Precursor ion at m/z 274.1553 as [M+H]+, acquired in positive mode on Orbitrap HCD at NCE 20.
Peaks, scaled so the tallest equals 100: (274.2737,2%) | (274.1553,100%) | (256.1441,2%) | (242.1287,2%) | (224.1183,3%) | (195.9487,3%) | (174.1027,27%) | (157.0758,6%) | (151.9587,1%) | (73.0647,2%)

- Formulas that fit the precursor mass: C7H21ClFN7O (0.0 ppm), C15H19N3O2 (+1.1 ppm), C12H20FN3O3 (-3.1 ppm); 8 CHNOPSFCl formulas within 5 ppm
- Formula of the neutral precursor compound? C15H19N3O2
- Main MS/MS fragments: 174.1027 C10H12N3+; 157.0758 C10H9N2+
- Can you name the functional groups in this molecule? amide, methoxy, benzene ring, imidazole
- Please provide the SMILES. COCC(C)C(=O)NCc1ccccc1-n1ccnc1
